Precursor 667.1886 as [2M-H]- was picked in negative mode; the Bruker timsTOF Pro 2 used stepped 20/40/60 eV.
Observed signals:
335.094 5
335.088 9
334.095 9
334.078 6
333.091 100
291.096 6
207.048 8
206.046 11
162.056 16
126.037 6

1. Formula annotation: C16H18N2O4S
2. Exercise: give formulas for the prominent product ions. 162.056 C9H8NO2-, 126.037 C6H8NS-
3. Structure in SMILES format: COCc1cc(NC(=O)c2scnc2C(C)C)cc(C(=O)O)c1
4. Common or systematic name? 3-(methoxymethyl)-5-[4-(propan-2-yl)-1,3-thiazole-5-amido]benzoic acid
